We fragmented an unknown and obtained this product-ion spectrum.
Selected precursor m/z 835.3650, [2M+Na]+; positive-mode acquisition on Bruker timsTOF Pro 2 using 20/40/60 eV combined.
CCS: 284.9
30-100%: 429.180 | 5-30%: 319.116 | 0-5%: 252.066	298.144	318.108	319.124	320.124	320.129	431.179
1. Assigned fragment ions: 429.180 C24H26N2NaO4+
2. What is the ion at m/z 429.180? C24H26N2NaO4+
3. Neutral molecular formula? C24H26N2O4
4. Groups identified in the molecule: amide, phenol, benzene ring, piperidine
5. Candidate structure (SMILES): Cc1noc(C)c1COc1ccccc1C(=O)N1CCC(c2ccc(O)cc2)CC1
